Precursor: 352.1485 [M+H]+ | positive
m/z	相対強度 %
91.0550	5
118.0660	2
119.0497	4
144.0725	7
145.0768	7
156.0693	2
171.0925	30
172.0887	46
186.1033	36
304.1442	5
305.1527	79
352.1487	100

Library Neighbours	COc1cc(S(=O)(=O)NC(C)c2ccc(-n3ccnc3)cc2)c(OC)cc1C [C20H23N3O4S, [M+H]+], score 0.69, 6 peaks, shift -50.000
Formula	C20H21N3OS
Rdbe	12
Smiles	CSCc1ccc(C(=O)NC(C)c2ccc(-n3ccnc3)cc2)cc1
Instrument	Bruker timsTOF Pro 2
Collision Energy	20/40/60 eV combined
Ccs	204.5
